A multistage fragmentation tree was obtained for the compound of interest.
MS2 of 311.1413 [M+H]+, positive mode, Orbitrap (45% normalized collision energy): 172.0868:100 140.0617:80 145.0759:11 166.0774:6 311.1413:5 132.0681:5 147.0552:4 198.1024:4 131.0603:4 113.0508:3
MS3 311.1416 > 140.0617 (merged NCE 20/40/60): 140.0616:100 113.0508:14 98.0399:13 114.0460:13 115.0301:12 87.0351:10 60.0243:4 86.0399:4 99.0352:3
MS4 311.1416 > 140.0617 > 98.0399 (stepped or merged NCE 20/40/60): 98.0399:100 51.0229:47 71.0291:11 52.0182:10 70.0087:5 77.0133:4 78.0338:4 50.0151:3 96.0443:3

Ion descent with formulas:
C16H16FN6+ -(C10H9N3)-> C6H7FN3+ -(CH2N2)-> C5H5FN+
Which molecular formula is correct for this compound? C16H15FN6. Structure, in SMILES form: Fc1cnc(N2CCN(c3cnc4ccccc4n3)CC2)nc1.
